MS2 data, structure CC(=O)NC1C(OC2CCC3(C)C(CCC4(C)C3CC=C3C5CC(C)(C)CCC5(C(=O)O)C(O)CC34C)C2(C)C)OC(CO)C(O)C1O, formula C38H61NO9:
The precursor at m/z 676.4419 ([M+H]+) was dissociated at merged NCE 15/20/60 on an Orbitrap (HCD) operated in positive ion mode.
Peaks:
strong (>30%): 138.0549 [C7H8NO2+] 204.0870 [C8H14NO5+] 222.0977 [C8H16NO6+]
medium (5-30%): 95.0853 [C7H11+] 126.0548 [C6H8NO2+] 144.0655 [C6H10NO3+] 168.0659 [C8H10NO3+] 186.0765 [C8H12NO4+]
